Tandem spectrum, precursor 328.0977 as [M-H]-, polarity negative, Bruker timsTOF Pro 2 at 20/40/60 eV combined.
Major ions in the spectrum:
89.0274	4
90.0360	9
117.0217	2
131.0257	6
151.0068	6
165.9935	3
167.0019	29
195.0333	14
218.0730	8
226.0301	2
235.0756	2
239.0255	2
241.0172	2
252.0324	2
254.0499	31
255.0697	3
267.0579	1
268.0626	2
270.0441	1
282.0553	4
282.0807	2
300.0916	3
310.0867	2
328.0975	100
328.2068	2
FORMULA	C16H16ClN5O
PRECURSOR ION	C16H15ClN5O-
FRAGMENTS	195.0333 C9H8ClN2O-, 167.0019 C7H4ClN2O-, 151.0068 C7H4ClN2-, 131.0257 C7H3N2O-, 90.0360 C6H4N-
SMILES	CCNc1ccc(Cl)cc1NC(=O)c1ccc2c(c1)nnn2C
NAME	N-[5-chloro-2-(ethylamino)phenyl]-1-methyl-1H-1,2,3-benzotriazole-5-carboxamide
